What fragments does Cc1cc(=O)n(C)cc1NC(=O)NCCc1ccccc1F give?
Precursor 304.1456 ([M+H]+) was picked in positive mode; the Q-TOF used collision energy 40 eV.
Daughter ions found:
137.071 2
139.087 6
150.042 2
165.066 100
CCS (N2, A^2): 173.7
